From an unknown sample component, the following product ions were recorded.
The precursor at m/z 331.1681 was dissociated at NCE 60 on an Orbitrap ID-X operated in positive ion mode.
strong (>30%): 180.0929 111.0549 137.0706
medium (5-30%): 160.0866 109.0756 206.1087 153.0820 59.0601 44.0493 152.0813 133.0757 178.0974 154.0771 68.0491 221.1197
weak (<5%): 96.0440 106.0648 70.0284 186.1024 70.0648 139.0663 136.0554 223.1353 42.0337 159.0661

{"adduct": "[M+H]+", "neutral_mass": "330.1604", "precursor_ion": "C16H20FN6O+", "fragments": "206.1087 C11H13FN3+, 180.0929 C9H11FN3+, 178.0974 C9H12N3O+, 160.0866 C9H10N3+, 152.0813 C7H10N3O+, 137.0706 C7H9N2O+, 111.0549 C5H7N2O+, 44.0493 C2H6N+", "formula": "C16H19FN6O", "rdbe": "10", "groups": "aniline nitrogen, piperazine, pyrimidine, aryl fluoride", "smiles": "Cn1cnc(N2CCN(c3ncnc(C4CC4)c3F)CC2)cc1=O"}
